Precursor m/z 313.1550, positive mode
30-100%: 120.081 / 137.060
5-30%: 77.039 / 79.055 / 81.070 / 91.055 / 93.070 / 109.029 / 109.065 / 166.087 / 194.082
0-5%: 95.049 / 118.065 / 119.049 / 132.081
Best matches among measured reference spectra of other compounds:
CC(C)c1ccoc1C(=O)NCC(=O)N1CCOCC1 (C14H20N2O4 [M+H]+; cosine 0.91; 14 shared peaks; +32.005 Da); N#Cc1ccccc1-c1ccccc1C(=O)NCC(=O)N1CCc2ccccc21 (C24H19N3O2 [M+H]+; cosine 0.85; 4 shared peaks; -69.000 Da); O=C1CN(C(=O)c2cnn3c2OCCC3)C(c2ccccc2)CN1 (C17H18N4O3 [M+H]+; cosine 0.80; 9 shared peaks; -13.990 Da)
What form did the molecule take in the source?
[M+H]+
What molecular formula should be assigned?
C18H20N2O3
Composition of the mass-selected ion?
C18H21N2O3+
Q: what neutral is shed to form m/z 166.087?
C9H9NO
Are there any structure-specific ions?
91.055 = benzyl/tropylium, 77.039 = phenyl
Sum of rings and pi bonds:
10
Propose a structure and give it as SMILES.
CC(C)c1ccoc1C(=O)NCC(=O)N1Cc2ccccc2C1
Instrument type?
Bruker timsTOF Pro 2
Which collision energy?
20/40/60 eV combined
Collision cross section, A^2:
179.2
